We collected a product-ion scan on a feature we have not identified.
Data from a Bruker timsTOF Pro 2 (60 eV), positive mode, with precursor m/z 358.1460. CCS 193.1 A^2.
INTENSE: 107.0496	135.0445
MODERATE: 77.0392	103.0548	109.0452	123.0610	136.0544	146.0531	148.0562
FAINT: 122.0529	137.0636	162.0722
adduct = [M+H]+
neutral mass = 357.1376
formula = C20H20FNO4
rdbe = 11
groups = carboxylic acid; amide; benzene ring; morpholine; aryl fluoride
smiles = CC1CN(C(=O)Cc2ccc(C(=O)O)cc2)CC(c2ccc(F)cc2)O1
